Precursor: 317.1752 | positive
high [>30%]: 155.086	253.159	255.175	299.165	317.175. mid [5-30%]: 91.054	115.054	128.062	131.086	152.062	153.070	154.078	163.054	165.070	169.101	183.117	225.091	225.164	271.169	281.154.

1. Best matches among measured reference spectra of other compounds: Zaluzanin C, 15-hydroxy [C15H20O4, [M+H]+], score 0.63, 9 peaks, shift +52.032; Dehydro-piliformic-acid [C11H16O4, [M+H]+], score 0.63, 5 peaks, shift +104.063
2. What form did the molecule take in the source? [M+H]+
3. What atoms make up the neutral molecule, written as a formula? C19H24O4
4. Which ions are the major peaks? 299.165 C19H23O3+, 253.159 C18H21O+, 155.086 C12H11+
5. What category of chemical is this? Organic acids and derivatives > Carboxylic acids and derivatives > Dicarboxylic acids and derivatives
6. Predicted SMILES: C1(C)(C)CCCC2=C1C(=O)OC(=O)C1=CC(C)(C=C)CCC12O
7. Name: 11a-Hydroxy-4,4,9-trimethyl-9-vinyl-1,2,3,4,9,10,11,11a-octahydrodibenzo[c,e]oxepine-5,7-dione
8. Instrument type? Orbitrap ID-X, MSn scans merged into one pseudo-MS2
9. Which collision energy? merged NCE 20/30/40/60
